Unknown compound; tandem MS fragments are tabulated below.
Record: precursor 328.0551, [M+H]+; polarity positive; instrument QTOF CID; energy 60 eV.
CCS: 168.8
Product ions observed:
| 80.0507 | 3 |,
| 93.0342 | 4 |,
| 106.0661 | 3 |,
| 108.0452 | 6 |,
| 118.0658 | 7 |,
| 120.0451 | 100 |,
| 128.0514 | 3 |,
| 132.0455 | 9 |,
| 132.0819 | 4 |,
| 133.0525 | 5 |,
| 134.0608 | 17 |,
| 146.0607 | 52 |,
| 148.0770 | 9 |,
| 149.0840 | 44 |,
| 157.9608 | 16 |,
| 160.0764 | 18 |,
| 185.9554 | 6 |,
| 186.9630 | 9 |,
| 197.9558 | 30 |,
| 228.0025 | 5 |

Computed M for [M+H]+: 328.0551 - 1.0073 = 327.0478
The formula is C14H18BrNO3 (+2.5 ppm, RDBE 6).
Diagnostic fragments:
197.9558 C7H5BrNO+, loss of C7H14O2
160.0764 C10H10NO+, loss of C4H9BrO2
149.0840 C9H11NO+, loss of C5H8BrO2
146.0607 C9H8NO+, loss of C5H11BrO2
120.0451 C7H6NO+, loss of C7H13BrO2
Substructure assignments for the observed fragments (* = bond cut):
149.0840 *c1ccc2c(c1)OC(C)CN2*
146.0607 *c1ccc2c(c1)OC(C)CN2*
All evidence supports C14H18BrNO3 with the connectivity CC(C)OCC(=O)N1CC(C)Oc2cc(Br)ccc21.
